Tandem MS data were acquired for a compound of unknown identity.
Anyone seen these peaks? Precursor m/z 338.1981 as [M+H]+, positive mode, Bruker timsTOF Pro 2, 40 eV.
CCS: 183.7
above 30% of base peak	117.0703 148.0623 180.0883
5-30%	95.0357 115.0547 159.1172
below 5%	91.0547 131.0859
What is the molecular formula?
C19H23N5O
Can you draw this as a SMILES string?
COCc1cc(NC2c3ccccc3CCCC2C)n2ncnc2n1
